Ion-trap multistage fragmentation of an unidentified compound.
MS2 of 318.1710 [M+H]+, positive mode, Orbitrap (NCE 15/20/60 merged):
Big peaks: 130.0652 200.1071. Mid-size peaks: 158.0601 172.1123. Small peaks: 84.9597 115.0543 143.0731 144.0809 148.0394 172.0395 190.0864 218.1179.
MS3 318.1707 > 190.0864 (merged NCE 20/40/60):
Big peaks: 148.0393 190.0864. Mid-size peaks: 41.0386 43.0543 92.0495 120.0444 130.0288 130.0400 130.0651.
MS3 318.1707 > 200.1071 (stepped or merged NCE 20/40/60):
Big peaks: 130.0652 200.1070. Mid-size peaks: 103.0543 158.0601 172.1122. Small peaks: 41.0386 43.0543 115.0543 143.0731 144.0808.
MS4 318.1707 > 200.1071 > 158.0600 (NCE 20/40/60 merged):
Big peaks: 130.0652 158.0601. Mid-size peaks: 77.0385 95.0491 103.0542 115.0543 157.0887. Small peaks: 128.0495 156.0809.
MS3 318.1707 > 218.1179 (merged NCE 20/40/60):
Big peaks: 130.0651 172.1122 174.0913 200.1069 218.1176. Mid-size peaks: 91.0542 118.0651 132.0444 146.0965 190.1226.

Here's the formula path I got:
C18H24NO4+ -(C7H12O2)-> C11H12NO2+
C18H24NO4+ -(C5H10O3)-> C13H14NO+ -(C3H6)-> C10H8NO+
C18H24NO4+ -(C5H8O2)-> C13H16NO2+
formula: C18H23NO4
smiles: CCCN1C(=O)C(O)(C2COC(C)(C)CC2=O)c2ccccc21
